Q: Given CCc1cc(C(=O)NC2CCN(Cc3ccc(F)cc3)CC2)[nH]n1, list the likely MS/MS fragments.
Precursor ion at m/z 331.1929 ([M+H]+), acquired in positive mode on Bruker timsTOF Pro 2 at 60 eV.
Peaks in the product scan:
Big peaks [above 30% of base peak]: 109.046
Mid-size peaks [5-30%]: 83.029, 123.056
Ion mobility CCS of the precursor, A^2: 181.5
